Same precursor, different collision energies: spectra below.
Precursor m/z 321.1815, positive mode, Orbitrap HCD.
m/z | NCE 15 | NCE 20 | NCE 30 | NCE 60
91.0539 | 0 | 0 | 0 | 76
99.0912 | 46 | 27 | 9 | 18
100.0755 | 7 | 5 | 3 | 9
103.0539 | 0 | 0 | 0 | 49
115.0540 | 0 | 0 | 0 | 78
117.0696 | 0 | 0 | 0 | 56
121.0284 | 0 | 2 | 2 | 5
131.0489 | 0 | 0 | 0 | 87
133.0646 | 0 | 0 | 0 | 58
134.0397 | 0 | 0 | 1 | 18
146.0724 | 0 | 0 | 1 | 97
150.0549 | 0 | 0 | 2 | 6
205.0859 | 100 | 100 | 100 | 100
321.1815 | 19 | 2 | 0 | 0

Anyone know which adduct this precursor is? [M+H]+
From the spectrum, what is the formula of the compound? C17H24N2O4
Elucidated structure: C=CCc1cc(C(=O)NCCCC(=O)NC)cc(OC)c1OC
